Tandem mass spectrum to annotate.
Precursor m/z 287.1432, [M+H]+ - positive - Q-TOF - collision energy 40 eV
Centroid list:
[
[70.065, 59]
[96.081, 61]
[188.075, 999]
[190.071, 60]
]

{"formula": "C13H22N2O3S", "smiles": "C1(C(=O)N2CCCC2)CCCN1C1CCS(=O)(=O)C1"}
